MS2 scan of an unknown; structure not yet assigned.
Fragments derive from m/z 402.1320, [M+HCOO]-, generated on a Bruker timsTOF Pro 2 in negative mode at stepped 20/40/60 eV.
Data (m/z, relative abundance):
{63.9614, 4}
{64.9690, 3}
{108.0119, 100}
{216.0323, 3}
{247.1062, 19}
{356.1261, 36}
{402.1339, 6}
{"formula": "C13H22F3N3O3S", "smiles": "CCC=CCNC(=O)N1CC(C(F)(F)F)C(S(=O)(=O)N(C)C)C1"}
